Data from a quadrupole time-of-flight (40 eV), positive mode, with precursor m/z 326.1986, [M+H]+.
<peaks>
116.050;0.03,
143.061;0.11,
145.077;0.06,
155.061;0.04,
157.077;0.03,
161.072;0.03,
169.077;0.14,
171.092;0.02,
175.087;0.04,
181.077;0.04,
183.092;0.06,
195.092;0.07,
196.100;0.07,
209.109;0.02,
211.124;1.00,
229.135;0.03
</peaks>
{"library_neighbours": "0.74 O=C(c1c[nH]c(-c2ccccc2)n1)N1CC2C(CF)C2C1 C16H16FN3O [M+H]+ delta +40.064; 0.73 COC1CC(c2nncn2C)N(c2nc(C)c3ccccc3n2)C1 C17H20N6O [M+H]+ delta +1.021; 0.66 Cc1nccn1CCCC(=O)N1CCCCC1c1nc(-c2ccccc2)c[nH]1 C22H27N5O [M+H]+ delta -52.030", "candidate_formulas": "C18H23N5O (+3.3 ppm), C12H25F2N5O3 (-3.8 ppm), C13H29FN3O3P (-5.3 ppm), C16H33Cl2NO (-8.0 ppm); 19 CHNOPSFCl formulas within 10 ppm", "formula": "C18H23N5O", "groups": "alcohol; aniline nitrogen; nitrile; benzene ring; piperidine", "smiles": "Cc1nc(C)n(CC2CCCN(c3ccc(C#N)cc3CO)C2)n1"}
